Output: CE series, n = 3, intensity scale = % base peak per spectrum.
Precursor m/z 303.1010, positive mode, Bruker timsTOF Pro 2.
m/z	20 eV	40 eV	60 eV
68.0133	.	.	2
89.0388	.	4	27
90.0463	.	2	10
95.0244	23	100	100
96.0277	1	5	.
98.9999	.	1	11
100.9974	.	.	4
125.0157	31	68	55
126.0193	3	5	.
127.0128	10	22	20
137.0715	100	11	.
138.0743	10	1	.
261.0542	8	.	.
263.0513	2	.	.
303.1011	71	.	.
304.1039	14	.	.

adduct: [M+H]+
fragments: 125.0157 C7H6Cl+; 90.0463 C7H6+; 89.0388 C7H5+
formula: C15H15ClN4O
smiles: n1(C(C)C)cc(-c2nc(Cc3ccccc3Cl)no2)cn1
